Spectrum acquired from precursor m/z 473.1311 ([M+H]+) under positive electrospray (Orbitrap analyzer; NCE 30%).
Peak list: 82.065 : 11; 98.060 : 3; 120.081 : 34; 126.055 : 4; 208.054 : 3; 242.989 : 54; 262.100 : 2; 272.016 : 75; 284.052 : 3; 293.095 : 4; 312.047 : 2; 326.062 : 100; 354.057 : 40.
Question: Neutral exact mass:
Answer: 472.1239
Question: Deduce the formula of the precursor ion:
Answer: C22H25N4O4S2+
Question: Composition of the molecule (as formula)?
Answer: C22H24N4O4S2
Question: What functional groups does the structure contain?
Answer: amide; sulfonamide; benzene ring; piperidine; thiophene
Question: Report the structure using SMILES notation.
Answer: Cc1nc(-c2cc(S(=O)(=O)N3CCC(C(=O)N4CCc5ccccc54)CC3)c(C)s2)no1
